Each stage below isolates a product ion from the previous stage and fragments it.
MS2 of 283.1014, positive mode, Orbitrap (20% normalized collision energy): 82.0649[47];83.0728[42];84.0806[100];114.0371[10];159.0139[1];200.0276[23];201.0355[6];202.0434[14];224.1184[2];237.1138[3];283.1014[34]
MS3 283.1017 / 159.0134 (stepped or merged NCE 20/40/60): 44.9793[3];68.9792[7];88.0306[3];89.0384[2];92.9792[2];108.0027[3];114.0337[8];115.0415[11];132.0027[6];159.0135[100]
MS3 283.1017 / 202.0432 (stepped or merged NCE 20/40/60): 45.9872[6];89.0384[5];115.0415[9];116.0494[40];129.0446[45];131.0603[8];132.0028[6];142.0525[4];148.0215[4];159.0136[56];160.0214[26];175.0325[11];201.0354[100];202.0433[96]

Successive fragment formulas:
C15H15N4S+, minus C6H10N3 gives C9H5NS+
C15H15N4S+, minus C5H7N gives C10H8N3S+
adduct	[M+H]+
formula	C15H14N4S
smiles	N#Cc1ccc(-c2csc(NN=C3CCCC3)n2)cc1
name	Remodelin
